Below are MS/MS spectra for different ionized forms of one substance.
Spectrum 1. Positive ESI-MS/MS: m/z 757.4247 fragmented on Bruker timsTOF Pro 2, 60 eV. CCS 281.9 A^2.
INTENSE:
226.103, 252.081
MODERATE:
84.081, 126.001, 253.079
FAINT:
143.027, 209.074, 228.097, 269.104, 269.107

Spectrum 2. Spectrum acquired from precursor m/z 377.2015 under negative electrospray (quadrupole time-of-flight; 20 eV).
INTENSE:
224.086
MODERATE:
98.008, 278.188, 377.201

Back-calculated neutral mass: 378.2087 from 757.4247 as [2M+H]+; 378.2088 from 377.2015 as [M-H]-.
- Provide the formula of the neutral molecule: C19H30N4O2S
- Interpreted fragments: from the [2M+H]+ precursor, 226.103 C10H16N3OS+, 143.027 C5H7N2OS+, 126.001 C5H4NOS+, 84.081 C5H10N+
- Report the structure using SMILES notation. Cc1ncsc1C(=O)NC1CCN(C(=O)NC2CCCCCCC2)CC1
